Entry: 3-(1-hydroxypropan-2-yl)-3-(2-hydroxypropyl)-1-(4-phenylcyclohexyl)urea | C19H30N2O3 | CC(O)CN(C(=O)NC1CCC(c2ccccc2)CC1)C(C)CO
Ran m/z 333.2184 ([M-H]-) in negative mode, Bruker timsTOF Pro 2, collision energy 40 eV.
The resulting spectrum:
130.0870, 999
132.1023, 893
82.0677, 138
114.0910, 66
72.0464, 61
116.0696, 53
86.0612, 24
CCS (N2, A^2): 194.9
